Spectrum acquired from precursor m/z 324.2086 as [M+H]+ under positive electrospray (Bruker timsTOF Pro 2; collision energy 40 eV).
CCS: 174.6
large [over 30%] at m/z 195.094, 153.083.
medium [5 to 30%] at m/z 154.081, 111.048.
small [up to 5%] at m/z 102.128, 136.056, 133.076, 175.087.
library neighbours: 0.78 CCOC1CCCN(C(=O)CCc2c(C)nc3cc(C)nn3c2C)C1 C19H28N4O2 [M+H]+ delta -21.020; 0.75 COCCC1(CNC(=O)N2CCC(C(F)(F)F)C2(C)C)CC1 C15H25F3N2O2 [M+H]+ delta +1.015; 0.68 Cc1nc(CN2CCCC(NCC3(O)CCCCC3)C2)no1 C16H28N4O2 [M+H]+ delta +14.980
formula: C17H26FN3O2
precursor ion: C17H27FN3O2+
rdbe: 6
groups: amide; aniline nitrogen; benzene ring; aryl fluoride
smiles: CC(=O)Nc1cc(NC(C)C(=O)N(C(C)C)C(C)C)ccc1F
